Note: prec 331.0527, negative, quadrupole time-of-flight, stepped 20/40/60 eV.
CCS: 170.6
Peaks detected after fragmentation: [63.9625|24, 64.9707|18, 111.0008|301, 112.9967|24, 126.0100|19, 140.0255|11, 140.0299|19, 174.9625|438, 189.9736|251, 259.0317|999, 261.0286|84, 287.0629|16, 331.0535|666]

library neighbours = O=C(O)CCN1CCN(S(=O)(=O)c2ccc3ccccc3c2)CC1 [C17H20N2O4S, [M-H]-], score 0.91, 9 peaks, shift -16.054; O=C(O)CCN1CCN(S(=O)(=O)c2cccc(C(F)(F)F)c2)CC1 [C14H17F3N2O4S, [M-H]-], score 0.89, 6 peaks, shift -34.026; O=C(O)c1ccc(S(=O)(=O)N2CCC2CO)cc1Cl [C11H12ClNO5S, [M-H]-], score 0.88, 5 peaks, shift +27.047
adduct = [M-H]-
formula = C13H17ClN2O4S
fragments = 259.0317 C10H12ClN2O2S-; 174.9625 C6H4ClO2S-; 111.0008 C6H4Cl-
smiles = O=C(O)CCN1CCN(S(=O)(=O)c2ccc(Cl)cc2)CC1
name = 3-[4-(4-chlorobenzenesulfonyl)piperazin-1-yl]propanoic acid
